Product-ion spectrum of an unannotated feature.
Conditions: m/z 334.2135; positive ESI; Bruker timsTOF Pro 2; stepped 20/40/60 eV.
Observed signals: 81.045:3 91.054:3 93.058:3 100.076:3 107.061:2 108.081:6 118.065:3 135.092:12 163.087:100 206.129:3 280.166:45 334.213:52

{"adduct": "[M+H]+", "formula": "C18H27N3O3", "smiles": "C1CC1COCC1CN(C(=O)c2n[nH]c3c2CCCCC3)CCO1"}
